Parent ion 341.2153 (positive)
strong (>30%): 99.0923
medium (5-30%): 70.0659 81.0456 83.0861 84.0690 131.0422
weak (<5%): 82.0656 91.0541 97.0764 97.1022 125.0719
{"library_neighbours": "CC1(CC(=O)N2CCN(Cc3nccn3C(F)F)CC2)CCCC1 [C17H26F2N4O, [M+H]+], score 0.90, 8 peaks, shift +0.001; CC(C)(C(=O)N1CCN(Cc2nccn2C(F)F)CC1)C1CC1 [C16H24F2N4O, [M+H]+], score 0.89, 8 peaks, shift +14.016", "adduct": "[M+H]+", "formula": "C17H26F2N4O", "fragments": "131.0422 C5H5F2N2+; 99.0923 C5H11N2+; 84.0690 C4H8N2+; 83.0861 C6H11+; 70.0659 C4H8N+", "groups": "amide; tertiary amine; piperazine; imidazole", "smiles": "c1cn(C(F)F)c(CN2CCN(C(=O)CC(C)(C)C3CC3)CC2)n1", "instrument": "Bruker timsTOF Pro 2", "collision_energy": "60 eV", "ccs": "182.1"}
